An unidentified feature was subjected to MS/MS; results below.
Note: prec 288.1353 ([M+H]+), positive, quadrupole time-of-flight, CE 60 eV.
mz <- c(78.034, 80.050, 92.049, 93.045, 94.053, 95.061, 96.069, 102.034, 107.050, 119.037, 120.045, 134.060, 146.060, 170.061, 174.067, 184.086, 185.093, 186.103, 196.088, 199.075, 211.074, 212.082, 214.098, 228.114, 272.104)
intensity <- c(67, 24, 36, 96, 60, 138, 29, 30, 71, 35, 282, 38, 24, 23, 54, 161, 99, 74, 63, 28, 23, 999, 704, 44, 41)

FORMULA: C15H17N3O3
SMILES: COC(=O)C1CCn2c(nnc2-c2ccccc2OC)C1
